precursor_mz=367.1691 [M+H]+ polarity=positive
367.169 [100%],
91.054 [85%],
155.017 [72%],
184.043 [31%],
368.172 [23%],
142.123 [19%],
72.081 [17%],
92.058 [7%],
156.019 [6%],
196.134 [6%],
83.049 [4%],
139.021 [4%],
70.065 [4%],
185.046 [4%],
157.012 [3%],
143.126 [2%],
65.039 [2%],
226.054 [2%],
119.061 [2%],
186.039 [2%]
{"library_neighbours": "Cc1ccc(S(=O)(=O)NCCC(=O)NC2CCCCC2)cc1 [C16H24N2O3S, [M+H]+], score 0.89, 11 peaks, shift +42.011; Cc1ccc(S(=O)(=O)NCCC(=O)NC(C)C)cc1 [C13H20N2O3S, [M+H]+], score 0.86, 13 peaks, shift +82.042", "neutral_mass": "366.1613", "candidate_formulas": "C18H24ClFN4O (-1.2 ppm), C18H26N2O4S (+1.4 ppm), C18H29ClF2OS (+6.2 ppm); 77 CHNOPSFCl formulas within 10 ppm", "formula": "C18H26N2O4S", "fragments": "196.134 C11H18NO2+, 184.043 C8H10NO2S+, 155.017 C7H7O2S+, 142.123 C8H16NO+, 139.021 C7H7OS+, 91.054 C7H7+, 83.049 C5H7O+, 72.081 C4H10N+", "groups": "amide; sulfonamide; benzene ring", "smiles": "Cc1ccc(S(=O)(=O)NCCC(=O)N(CC2CCOC2)C2CC2)cc1", "name": "N-cyclopropyl-3-(4-methylbenzenesulfonamido)-N-[(oxolan-3-yl)methyl]propanamide", "instrument": "Bruker timsTOF Pro 2", "collision_energy": "20/40/60 eV combined", "ccs": "185.7"}
